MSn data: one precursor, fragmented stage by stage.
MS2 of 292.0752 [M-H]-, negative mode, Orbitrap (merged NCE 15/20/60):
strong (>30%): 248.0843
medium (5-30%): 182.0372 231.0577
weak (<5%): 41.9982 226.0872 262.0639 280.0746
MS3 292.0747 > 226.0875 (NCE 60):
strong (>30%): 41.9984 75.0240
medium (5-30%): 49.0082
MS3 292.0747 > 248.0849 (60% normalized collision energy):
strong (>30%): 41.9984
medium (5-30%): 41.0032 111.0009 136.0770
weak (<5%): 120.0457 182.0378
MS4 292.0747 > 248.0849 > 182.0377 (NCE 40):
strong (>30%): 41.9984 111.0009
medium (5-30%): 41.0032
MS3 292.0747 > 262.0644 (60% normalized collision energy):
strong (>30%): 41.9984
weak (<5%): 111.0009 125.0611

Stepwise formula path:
C15H15ClNO3- -(CH3ClO)-> C14H12NO2-
C15H15ClNO3- -(CO2)-> C14H15ClNO- -(C5H6)-> C9H9ClNO-
C15H15ClNO3- -(CH2O)-> C14H13ClNO2-
Formula: C15H16ClNO3
Smiles: c1(C(NC(=O)CC2C=CCC2)C(=O)O)ccc(Cl)cc1
